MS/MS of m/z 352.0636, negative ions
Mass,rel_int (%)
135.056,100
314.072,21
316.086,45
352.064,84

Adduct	[M+Cl]-
Neutral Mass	317.0931
Formula	C16H16ClN3O2
Precursor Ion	C16H16Cl2N3O2-
Fragments	316.086 C16H15ClN3O2-
Smiles	Clc1ccc(C(=O)NCCn2cnc(C3CC3)cc2=O)cc1
Instrument	Orbitrap ID-X
Collision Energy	stepped or merged NCE 15/20/60
